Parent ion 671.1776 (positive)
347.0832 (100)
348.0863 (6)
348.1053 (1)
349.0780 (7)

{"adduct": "[2M+Na]+", "formula": "C15H17FN2O3S", "rdbe": "8", "instrument": "Bruker timsTOF Pro 2", "collision_energy": "20 eV", "ccs": "230.4"}
